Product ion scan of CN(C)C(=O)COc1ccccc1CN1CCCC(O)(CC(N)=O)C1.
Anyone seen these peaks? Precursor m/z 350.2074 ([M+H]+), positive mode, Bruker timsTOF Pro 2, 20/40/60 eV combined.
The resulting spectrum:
86.060 190; 91.054 187; 93.070 43; 121.065 372; 164.108 148; 192.103 207; 291.170 30; 332.197 75; 350.208 999
CCS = 178.9
